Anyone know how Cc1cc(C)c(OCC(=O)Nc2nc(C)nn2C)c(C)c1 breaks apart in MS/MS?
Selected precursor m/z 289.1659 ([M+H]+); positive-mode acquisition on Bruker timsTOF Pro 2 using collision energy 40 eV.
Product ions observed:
84.057 | 0.068 (C3H6N3+)
93.070 | 0.045 (C7H9+)
98.036 | 0.070
111.067 | 0.949 (C4H7N4+)
112.075 | 1.000
113.082 | 0.368 (C4H9N4+)
119.086 | 0.119 (C9H11+)
121.102 | 0.105 (C9H13+)
125.083 | 0.613 (C5H9N4+)
139.062 | 0.832 (C5H7N4O+)
149.097 | 0.134 (C10H13O+)
153.078 | 0.180 (C6H9N4O+)
